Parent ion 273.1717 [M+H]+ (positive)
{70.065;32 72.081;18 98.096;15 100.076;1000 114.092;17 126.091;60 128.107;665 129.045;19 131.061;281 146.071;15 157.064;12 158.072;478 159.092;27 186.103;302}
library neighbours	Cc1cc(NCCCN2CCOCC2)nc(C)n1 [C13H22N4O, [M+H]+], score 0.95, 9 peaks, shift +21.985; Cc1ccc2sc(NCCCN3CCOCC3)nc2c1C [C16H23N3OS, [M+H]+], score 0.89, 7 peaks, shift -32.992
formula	C15H20N4O
fragments	186.103 C11H12N3+; 158.072 C9H8N3+; 131.061 C8H7N2+; 128.107 C7H14NO+; 100.076 C5H10NO+
smiles	c1ccc2c(NCCCN3CCOCC3)ncnc2c1
instrument	Bruker timsTOF Pro 2
collision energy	40 eV
ccs	161.9
